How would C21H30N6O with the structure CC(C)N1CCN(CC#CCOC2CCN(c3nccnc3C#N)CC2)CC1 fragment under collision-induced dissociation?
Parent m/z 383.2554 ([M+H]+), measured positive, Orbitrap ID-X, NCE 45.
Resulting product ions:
abundant, > 30 % | 99.091 141.138 187.098 341.208 383.255
less abundant, 5–30 % | 70.065 72.081 86.096 98.096 113.107 127.123 133.051
